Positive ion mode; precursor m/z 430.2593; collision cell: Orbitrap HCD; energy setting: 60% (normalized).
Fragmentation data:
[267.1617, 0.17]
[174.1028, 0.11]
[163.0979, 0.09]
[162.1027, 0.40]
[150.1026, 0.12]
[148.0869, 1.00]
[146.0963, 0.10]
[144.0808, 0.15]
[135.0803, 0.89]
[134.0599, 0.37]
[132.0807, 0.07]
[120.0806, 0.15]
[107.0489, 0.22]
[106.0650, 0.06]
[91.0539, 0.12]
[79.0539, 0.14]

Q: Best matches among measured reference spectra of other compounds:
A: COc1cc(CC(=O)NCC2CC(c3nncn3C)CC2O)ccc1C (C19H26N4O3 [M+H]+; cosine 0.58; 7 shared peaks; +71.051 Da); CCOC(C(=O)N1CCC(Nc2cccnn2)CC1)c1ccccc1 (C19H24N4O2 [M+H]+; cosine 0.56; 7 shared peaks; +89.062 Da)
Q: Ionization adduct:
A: [M+H]+
Q: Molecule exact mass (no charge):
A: 429.2529
Q: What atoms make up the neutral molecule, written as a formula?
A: C26H31N5O
Q: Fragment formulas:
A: 162.1027 C9H12N3+; 148.0869 C8H10N3+; 135.0803 C9H11O+; 134.0599 C8H8NO+; 107.0489 C7H7O+
Q: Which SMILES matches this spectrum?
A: CCOc1cccc(CN2CCc3nc(N4CCN(c5ccccc5)CC4)ncc3C2)c1
Q: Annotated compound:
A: 1-{6-[(3-ETHOXYPHENYL)METHYL]-5H,6H,7H,8H-PYRIDO[4,3-D]PYRIMIDIN-2-YL}-4-PHENYLPIPERAZINE
